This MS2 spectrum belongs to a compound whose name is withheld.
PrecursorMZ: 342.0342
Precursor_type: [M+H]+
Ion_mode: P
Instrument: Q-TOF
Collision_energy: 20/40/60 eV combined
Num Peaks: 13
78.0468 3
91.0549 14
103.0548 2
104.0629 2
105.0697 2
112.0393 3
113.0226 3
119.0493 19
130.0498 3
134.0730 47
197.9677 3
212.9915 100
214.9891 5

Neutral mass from [M+H]+: 342.0342 - 1.0073 = 341.0269 Da.
The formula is C14H16BrNO4 (+1.9 ppm, RDBE 7).
Candidate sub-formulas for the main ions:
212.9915 C9H10BrO+, loss of C5H7NO3
134.0730 C9H10O+, loss of C5H7BrNO3
112.0393 C5H6NO2+, loss of C9H11BrO2
91.0549 C7H7+, loss of C7H10BrNO4; benzyl/tropylium
Assign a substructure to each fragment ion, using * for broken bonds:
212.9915 *C(C)c1ccc(OC)c(Br)c1
134.0730 *c1cc(C(*)C)ccc1OC
112.0393 *NC(=O)C1CC1C(*)=O
Structure: COc1ccc(C(C)NC(=O)C2CC2C(=O)O)cc1Br (C14H16BrNO4).
